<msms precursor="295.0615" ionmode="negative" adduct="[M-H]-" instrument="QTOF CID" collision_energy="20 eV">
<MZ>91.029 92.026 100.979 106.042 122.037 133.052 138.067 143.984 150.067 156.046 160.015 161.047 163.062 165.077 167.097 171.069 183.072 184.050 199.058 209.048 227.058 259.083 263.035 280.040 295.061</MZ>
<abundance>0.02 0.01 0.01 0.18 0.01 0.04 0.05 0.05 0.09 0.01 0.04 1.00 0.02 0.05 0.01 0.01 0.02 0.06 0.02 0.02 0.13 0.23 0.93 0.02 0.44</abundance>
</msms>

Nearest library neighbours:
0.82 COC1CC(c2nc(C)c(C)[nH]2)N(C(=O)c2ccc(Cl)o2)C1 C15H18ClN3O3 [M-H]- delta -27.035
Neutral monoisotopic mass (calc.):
296.0676
Formula:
C12H13ClN4O3
Can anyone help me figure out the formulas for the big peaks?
263.035 C11H8ClN4O2-, 259.083 C12H11N4O3-, 161.047 C7H5N4O-
Tentative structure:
COC1CC(c2ncn[nH]2)N(C(=O)c2ccoc2Cl)C1
Identity:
5-[(2S,4R)-1-(2-chlorofuran-3-carbonyl)-4-methoxypyrrolidin-2-yl]-1H-1,2,4-triazole
